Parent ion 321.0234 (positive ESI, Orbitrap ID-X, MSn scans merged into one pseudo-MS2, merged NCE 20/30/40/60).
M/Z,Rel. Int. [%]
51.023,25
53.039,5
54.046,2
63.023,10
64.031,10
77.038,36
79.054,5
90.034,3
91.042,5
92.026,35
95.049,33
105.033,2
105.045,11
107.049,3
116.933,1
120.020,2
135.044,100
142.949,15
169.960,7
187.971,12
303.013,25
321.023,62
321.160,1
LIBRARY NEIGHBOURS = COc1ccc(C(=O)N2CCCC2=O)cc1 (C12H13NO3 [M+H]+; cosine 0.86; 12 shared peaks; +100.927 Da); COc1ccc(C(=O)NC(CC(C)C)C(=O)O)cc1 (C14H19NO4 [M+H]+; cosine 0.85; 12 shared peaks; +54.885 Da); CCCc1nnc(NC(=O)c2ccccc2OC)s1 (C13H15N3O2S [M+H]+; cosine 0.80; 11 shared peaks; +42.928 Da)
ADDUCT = [M+H]+
FORMULA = C14H13BrN2O2
FRAGMENTS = 135.044 C8H7O2+; 92.026 C6H4O+; 77.038 C6H5+
SMILES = COc1ccccc1C(=O)Nc1ccc(Br)c(C)n1
